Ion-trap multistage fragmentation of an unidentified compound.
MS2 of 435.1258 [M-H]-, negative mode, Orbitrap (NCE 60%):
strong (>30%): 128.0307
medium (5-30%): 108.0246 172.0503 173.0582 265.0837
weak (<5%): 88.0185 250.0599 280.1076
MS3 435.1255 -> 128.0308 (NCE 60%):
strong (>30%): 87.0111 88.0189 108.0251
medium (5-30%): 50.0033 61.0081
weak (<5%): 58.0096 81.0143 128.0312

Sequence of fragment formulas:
C23H17F2N4O3- -(C17H13N3O3)-> C6H4F2N-
FORMULA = C23H18F2N4O3
SMILES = c12cc(NC(=O)Nc3cc(F)ccc3F)ccc1nc(C)n(-c1ccc(OC)cc1)c2=O
